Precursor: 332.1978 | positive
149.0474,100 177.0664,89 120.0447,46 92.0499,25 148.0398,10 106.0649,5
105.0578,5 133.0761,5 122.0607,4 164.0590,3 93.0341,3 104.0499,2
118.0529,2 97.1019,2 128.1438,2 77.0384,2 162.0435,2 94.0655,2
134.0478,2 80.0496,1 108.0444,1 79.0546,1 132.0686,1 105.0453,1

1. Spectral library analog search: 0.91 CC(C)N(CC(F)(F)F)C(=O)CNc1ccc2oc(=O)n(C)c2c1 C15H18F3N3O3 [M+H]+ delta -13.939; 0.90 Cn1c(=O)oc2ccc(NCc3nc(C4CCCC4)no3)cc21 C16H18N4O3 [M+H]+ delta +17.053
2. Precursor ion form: [M+H]+
3. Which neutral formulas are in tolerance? C17H30ClNO3 (-2.7 ppm), C18H25N3O3 (+2.8 ppm), C15H29N3O3S (-7.4 ppm); 23 CHNOPSFCl formulas within 10 ppm
4. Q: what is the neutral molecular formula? C18H25N3O3
5. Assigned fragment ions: 177.0664 C9H9N2O2+; 149.0474 C8H7NO2+; 148.0398 C8H6NO2+; 133.0761 C8H9N2+; 120.0447 C7H6NO+; 106.0649 C7H8N+; 105.0578 C7H7N+; 92.0499 C6H6N+
6. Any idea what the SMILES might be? CN(CC1CCCCC1)C(=O)CNc1ccc2oc(=O)n(C)c2c1
7. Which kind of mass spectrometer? Bruker timsTOF Pro 2
8. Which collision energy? 60 eV
9. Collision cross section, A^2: 188.8
